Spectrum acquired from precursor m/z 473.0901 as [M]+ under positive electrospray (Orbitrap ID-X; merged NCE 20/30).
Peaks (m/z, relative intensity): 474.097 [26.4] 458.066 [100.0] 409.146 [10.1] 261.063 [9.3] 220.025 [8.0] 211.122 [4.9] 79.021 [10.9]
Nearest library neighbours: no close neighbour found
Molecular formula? C22H23N3O3S3
Neutral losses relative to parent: CH3 (a methyl radical) to 458.066
Degrees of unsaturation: 13
Identify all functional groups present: amide, aniline nitrogen, sulfonamide, benzene ring
Name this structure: N-[4-[(4,4,5,8-tetramethyldithiolo[3,4-c]quinolin-1-ylidene)amino]phenyl]sulfonylacetamide
Compound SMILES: CC(=O)NS(=O)(=O)c1ccc(N=c2ssc3c2-c2cc(C)ccc2N(C)C3(C)C)cc1
